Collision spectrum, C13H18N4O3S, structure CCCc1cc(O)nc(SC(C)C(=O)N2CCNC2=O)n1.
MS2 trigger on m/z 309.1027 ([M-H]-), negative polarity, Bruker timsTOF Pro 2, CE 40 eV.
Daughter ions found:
m/z | Abund
178.0982 | 100
169.0435 | 43
169.0490 | 6
176.0837 | 5
182.0505 | 5
CCS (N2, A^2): 175.3
